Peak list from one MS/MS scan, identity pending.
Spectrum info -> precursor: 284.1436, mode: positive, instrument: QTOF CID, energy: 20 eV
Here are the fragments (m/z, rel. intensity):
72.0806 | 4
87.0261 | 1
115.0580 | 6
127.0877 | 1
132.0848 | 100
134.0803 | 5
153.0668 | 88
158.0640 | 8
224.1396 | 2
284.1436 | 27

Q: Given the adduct [M+H]+, what is the neutral mass? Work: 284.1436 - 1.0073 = 283.1363 Da.
Considering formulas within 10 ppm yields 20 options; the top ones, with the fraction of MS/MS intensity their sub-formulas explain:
C10H22FN3O3S -0.9 ppm, 53%
C11H26NO3PS -2.7 ppm, 53%
C13H21N3O2S +3.1 ppm, 95%
C8H22ClN7S +6.1 ppm, 50%
Result: C13H21N3O2S explains the most MS/MS signal at +3.1 ppm, RDBE 5.
Reading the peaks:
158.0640 C7H12NOS+, loss of C6H10N2O
153.0668 C7H9N2O2+, loss of C6H13NS
132.0848 C6H14NS+, loss of C7H8N2O2
115.0580 C6H11S+, loss of C7H11N3O2
72.0806 C4H10N+, loss of C9H12N2O2S
Fragmentation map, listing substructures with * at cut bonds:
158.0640 *C(=O)N1CCSC(C)(C)C1
153.0668 *C(=O)Nc1cc(C(C)C)on1
132.0848 *N1CCSC(C)(C)C1
115.0580 *CCSC(C)(C)C*
Spectrum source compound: CC(C)c1cc(NC(=O)N2CCSC(C)(C)C2)no1, C13H21N3O2S.
